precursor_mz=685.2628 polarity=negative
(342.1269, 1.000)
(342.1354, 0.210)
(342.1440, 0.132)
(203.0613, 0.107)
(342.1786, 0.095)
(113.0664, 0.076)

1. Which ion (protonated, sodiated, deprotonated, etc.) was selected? [2M-H]-
2. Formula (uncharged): C18H21N3O2S
3. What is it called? N-{6H,7H,8H,9H-naphtho[1,2-d][1,3]thiazol-2-yl}-2-(6-oxopiperidin-2-yl)acetamide
4. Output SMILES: O=C(CC1CCCC(=O)N1)Nc1nc2c3c(ccc2s1)CCCC3
5. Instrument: Bruker timsTOF Pro 2
6. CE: stepped 20/40/60 eV
7. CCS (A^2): 266.2
